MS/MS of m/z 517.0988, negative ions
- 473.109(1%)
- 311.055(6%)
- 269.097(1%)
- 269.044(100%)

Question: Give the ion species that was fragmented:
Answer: [M-H]-
Question: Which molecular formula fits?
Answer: C24H22O13
Question: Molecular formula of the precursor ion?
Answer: C24H21O13-
Question: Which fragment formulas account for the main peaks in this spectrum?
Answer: 311.055 C17H11O6-, 269.044 C15H9O5-
Question: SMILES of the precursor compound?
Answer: O=C(O)CC(=O)OCC1OC(Oc2cc(O)c3c(=O)cc(-c4ccc(O)cc4)oc3c2)C(O)C(O)C1O
Question: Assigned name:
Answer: 6''-Malonylcosmosiin
Question: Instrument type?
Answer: Orbitrap ID-X
Question: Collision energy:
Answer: NCE 15
